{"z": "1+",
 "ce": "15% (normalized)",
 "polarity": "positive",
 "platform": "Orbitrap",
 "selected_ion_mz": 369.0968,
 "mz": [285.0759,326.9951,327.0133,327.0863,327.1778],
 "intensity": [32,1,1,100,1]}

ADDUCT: [M+H]+
FORMULA: C20H16O7
RDBE: 13
GROUPS: ester, methoxy, benzene ring
SMILES: COc1c(OC(C)=O)cc(OC(C)=O)c2c(=O)cc(-c3ccccc3)oc12
NAME: 5,7-Diacetoxy-8-methoxyflavone
